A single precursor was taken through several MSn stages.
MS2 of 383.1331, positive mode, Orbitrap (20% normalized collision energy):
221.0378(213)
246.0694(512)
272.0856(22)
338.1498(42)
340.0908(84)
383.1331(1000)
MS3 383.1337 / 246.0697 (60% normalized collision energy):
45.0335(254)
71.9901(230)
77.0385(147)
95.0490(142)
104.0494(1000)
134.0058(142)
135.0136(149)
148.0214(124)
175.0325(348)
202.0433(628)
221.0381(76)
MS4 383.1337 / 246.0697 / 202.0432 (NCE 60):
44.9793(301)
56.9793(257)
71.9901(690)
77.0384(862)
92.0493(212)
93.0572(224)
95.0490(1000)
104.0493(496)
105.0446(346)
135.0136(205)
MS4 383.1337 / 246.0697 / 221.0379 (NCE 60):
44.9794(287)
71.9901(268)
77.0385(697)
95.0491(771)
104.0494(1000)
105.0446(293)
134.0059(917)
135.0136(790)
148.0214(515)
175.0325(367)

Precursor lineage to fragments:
C20H20FN4OS+, minus C8H8FN gives C12H12N3OS+, minus C2H4O gives C10H8N3S+
{"adduct": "[M+H]+", "formula": "C20H19FN4OS", "smiles": "O=C(c1csc(Nc2ccccc2)n1)N1CCN(c2ccccc2F)CC1"}
